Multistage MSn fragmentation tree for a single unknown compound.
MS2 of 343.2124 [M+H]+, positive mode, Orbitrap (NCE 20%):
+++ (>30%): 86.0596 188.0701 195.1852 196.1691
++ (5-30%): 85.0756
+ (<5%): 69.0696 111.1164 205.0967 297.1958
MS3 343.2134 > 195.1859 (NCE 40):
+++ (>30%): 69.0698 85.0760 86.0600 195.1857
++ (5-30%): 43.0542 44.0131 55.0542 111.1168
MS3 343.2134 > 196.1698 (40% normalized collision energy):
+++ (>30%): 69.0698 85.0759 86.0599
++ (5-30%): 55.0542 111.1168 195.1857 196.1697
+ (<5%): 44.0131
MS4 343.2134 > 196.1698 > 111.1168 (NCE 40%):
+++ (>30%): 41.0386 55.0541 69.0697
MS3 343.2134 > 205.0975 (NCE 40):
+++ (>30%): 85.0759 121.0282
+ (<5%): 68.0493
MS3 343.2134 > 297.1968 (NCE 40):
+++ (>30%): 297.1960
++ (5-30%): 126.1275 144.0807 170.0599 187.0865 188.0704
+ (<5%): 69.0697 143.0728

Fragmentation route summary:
C19H27N4O2+ -(C7H5N3O)-> C12H22NO+ -(C4H7NO)-> C8H15+
C19H27N4O2+ -(H2N2O)-> C19H25N2O+
Which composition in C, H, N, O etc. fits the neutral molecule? C19H26N4O2. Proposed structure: c1cccc2c(=O)n(CCCC(=O)NC3CCCC(C)C3C)nnc12.
